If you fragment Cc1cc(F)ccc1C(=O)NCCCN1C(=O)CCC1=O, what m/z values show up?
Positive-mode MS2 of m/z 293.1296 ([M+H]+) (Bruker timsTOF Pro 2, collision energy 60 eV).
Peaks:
137.0413 34 C8H6FO+
109.0454 100 C7H6F+
83.0300 34
Collision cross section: 168.0
